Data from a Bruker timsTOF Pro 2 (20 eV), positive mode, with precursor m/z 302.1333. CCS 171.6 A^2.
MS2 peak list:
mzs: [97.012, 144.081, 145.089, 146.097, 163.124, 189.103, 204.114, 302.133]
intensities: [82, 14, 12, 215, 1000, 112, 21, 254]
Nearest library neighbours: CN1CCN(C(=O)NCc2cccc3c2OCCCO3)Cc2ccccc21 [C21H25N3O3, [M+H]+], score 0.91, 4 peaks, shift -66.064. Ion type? [M+H]+. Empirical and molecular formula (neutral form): C16H19N3OS. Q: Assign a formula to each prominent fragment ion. 189.103 C11H13N2O+; 163.124 C10H15N2+; 146.097 C10H12N+. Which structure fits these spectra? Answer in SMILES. O=C(NCc1cccs1)NC1CCN(c2ccccc2)C1.
